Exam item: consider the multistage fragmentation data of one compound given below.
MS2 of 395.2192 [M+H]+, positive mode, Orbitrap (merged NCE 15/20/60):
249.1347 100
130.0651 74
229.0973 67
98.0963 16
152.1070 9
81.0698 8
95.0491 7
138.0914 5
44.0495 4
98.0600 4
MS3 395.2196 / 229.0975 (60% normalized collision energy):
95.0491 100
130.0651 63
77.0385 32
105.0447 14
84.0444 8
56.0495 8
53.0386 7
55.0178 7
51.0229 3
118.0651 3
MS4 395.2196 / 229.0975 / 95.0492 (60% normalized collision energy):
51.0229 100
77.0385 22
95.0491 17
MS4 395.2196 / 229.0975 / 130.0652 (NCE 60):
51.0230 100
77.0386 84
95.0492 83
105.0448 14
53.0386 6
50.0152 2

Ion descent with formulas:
C21H27N6O2+, minus C8H14N4 gives C13H13N2O2+, minus C7H6N2O gives C6H7O+
C21H27N6O2+, minus C8H14N4 gives C13H13N2O2+, minus C4H5NO2 gives C9H8N+
formula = C21H26N6O2
smiles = O=C(CCC(=O)N1CCC(c2ccccc2)=N1)N1CCCC(Cn2ccnn2)C1
